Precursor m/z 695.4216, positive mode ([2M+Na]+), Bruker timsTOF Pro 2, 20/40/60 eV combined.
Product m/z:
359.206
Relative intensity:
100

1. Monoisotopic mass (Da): 336.2161
2. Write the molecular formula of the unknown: C17H28N4O3
3. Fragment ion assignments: 359.206 C17H28N4NaO3+
